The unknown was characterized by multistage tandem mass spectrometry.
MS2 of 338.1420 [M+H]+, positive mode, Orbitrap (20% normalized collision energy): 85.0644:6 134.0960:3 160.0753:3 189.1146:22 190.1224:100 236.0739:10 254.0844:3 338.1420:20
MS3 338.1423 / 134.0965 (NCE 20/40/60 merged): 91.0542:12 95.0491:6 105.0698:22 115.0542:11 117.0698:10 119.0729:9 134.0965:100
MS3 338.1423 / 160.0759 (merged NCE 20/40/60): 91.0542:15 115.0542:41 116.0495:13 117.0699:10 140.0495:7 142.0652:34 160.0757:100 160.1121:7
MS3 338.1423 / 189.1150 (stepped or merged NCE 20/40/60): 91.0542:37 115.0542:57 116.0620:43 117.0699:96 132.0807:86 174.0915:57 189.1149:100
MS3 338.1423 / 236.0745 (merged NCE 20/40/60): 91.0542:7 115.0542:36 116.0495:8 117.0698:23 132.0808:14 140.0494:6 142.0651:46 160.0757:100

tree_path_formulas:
C17H24NO4S+, minus C8H12O4S gives C9H12N+
C17H24NO4S+, minus C7H14O3S gives C10H10NO+
C17H24NO4S+, minus C5H9O3S gives C12H15NO+
C17H24NO4S+, minus C5H10O2 gives C12H14NO2S+
Question: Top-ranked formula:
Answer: C17H23NO4S
Question: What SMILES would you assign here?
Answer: CC(C(=O)N1CCc2ccccc2C1)S(=O)(=O)C1CCOCC1
